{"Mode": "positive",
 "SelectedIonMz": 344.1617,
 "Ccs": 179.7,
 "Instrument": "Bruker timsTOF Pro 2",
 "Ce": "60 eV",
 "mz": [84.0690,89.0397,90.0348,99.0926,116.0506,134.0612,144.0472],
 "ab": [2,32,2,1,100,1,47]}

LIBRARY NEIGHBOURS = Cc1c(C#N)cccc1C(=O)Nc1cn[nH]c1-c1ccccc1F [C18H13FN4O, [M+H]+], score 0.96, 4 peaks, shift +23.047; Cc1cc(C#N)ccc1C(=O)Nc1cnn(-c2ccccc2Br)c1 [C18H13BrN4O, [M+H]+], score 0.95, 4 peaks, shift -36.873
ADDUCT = [M+H]+
NEUTRAL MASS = 343.1532
CANDIDATE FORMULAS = C11H18F5N7 (+0.1 ppm), C16H26NO5P (-1.3 ppm), C18H21N3O4 (+3.5 ppm), C10H26ClN7O2S (-3.8 ppm), C23H21NO2 (-8.2 ppm); 50 CHNOPSFCl formulas within 10 ppm
FORMULA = C18H21N3O4
FRAGMENTS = 116.0506 C8H6N+; 89.0397 C7H5+
SMILES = N#CCc1cccc(C(=O)N2CCN(C3(C(=O)O)CCOC3)CC2)c1
